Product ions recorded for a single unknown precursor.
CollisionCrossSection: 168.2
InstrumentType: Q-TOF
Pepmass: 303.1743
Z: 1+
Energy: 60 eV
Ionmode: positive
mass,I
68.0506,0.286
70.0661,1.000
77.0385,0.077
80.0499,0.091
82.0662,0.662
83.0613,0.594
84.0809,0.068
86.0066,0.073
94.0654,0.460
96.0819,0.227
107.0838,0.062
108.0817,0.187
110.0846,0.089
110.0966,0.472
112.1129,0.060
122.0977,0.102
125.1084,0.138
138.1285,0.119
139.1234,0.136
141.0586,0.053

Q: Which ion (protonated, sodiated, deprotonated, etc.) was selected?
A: [M+H]+
Q: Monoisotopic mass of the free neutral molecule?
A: 302.1664
Q: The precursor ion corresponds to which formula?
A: C14H27N2O3S+
Q: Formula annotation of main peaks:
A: 110.0966 C7H12N+; 94.0654 C6H8N+; 83.0613 C4H7N2+; 82.0662 C5H8N+; 70.0661 C4H8N+
Q: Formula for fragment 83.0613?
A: C4H7N2+
Q: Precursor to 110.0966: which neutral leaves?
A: C7H15NO3S
Q: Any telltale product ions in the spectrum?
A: 70.0661 = pyrrolinium (proline/pyrrolidine immonium)
Q: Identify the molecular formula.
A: C14H26N2O3S
Q: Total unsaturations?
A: 3
Q: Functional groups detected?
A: methoxy, tertiary amine, sulfonamide, pyrrolidine
Q: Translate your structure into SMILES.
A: COCC1(S(=O)(=O)NC2CCN(C3CCCC3)C2)CC1
